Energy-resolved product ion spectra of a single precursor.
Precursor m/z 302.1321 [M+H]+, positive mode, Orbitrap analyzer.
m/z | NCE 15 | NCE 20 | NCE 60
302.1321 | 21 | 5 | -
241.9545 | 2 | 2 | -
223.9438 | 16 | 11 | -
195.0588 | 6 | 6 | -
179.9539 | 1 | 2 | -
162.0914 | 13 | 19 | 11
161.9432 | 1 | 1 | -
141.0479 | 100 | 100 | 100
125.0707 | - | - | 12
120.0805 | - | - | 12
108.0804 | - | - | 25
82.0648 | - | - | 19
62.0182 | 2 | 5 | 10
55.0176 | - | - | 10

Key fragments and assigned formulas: 162.0914 C10H12NO+, 141.0479 C6H9N2S+, 120.0805 C8H10N+, 108.0804 C7H10N+, 62.0182 C2H6S+. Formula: C16H19N3OS. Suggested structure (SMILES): Cc1cccc(NC(=O)CCSc2nc(C)cc(C)n2)c1.
